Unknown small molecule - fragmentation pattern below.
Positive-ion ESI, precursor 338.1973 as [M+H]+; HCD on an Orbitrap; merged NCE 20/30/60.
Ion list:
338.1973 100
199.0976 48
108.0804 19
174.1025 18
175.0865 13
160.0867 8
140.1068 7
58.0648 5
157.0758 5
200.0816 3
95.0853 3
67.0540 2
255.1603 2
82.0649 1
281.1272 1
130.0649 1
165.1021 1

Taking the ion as [M+H]+, the neutral mass is 338.1973 - 1.0073 = 337.1900 Da.
Formula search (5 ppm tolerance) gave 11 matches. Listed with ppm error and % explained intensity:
C15H28FNO6 -0.1 ppm, 50%
C19H23N5O -0.7 ppm, 100%
C11H27N7O3S +1.2 ppm, 29%
C11H25ClFN9 -1.6 ppm, 35%
C16H24FN5O2 -4.1 ppm, 61%
Fragment-based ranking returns C19H23N5O; error = -0.7 ppm, RDBE = 11.
Given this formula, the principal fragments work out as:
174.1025 C10H12N3+, loss of C9H12N2O
160.0867 C9H10N3+, loss of C10H14N2O
157.0758 C10H9N2+, loss of C9H15N3O
Fragment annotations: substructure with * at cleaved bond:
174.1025 *Nc1nc(C)c2cccc(C)c2n1
157.0758 *c1nc(C)c2cccc(C)c2n1
The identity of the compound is Cc1nc(Nc2nc(=O)cc(CCC(C)C)[nH]2)nc2c(C)cccc12, formula C19H23N5O.
